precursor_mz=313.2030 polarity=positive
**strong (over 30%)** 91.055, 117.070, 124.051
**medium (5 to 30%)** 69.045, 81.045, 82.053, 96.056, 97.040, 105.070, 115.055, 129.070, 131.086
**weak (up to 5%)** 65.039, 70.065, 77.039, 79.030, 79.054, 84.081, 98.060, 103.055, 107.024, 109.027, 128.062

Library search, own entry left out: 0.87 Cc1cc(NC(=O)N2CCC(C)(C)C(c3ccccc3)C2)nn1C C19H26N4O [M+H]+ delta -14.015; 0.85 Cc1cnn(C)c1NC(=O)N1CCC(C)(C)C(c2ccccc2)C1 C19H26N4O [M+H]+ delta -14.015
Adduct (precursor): [M+H]+
Formulas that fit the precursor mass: C10H26ClFN8 (+1.4 ppm), C18H24N4O (+2.3 ppm), C8H25FN10S (-3.6 ppm), C14H30ClFN2O2 (-7.2 ppm), C12H29ClN4O3 (+9.3 ppm); 20 CHNOPSFCl formulas within 10 ppm
Top-ranked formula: C18H24N4O
For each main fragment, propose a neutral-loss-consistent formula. 131.086 C10H11+; 124.051 C5H6N3O+; 117.070 C9H9+; 115.055 C9H7+; 91.055 C7H7+
Diagnostic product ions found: 91.055 = benzyl/tropylium
Which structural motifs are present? urea; benzene ring; piperidine; pyrazole
SMILES: Cn1cc(NC(=O)N2CCCCC2CCc2ccccc2)cn1
Instrument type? Bruker timsTOF Pro 2
Which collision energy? 60 eV
CCS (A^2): 172.6
